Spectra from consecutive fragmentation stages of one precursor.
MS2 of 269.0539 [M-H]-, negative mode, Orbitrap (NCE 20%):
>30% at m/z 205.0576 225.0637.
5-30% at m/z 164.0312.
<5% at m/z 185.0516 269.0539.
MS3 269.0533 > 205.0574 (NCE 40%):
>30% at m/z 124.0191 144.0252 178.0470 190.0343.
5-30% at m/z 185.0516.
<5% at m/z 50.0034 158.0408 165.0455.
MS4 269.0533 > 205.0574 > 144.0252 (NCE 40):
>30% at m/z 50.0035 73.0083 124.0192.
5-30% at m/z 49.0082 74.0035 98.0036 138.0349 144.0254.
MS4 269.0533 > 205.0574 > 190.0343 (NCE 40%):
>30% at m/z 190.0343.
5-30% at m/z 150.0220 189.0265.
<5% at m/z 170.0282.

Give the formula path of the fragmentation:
C12H8F3N2O2- -(CHFO2)-> C11H7F2N2- -(C2H4FN)-> C9H3FN-
C12H8F3N2O2- -(CHFO2)-> C11H7F2N2- -(CH3)-> C10H4F2N2-
Question: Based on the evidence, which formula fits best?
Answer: C12H9F3N2O2
Question: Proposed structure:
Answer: Cc1nn(-c2cccc(F)c2)c(C(F)F)c1C(=O)O
Question: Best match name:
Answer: 5-(difluoromethyl)-1-(3-fluorophenyl)-3-methyl-1H-pyrazole-4-carboxylic acid
